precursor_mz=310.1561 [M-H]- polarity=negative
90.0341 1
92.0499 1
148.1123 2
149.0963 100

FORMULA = C18H21N3O2
SMILES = CC(C)(C)c1ccccc1OCC(=O)NN=Cc1ccncc1
NAME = 2-(2-tert-butylphenoxy)-N'-(4-pyridinylmethylene)acetohydrazide
INSTRUMENT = Orbitrap ID-X
COLLISION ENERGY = NCE 60%
